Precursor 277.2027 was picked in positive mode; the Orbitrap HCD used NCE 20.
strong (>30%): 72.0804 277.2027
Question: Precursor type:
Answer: [M+H]+
Question: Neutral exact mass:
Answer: 276.1950
Question: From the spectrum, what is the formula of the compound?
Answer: C15H24N4O
Question: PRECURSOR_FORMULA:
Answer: C15H25N4O+
Question: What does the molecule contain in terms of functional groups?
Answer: amide, tertiary amine, pyrazole
Question: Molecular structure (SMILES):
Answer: c1cc(NC(=O)C2CC23CCCC3)nn1CCN(C)C
